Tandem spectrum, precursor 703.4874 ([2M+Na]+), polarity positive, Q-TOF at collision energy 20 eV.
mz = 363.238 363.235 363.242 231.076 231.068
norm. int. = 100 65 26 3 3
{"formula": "C17H32N4O3", "smiles": "N(CC)(CC)C(=O)C1(NCC(=O)NC(=O)NCCC)CCCCC1"}
